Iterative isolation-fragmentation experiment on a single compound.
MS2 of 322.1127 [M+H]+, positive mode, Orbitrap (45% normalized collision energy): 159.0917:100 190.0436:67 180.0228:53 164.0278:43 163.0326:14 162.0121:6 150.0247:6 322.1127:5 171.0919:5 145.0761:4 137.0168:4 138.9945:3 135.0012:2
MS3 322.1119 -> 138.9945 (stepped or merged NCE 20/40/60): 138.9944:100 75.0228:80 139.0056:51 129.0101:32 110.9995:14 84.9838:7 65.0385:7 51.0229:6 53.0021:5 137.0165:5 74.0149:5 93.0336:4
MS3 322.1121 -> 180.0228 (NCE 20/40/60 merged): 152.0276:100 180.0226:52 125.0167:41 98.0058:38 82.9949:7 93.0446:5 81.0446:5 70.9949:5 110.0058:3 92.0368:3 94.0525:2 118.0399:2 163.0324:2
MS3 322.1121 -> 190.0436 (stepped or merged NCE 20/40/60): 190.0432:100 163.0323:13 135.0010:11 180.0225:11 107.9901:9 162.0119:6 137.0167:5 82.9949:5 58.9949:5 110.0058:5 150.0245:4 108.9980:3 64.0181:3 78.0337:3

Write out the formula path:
C17H16N5S+ -(C8H8N2)-> C9H8N3S+
Q: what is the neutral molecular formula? C17H15N5S
What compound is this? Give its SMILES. Cc1nc2ccccc2n1C1CN(c2nc3cnccc3s2)C1
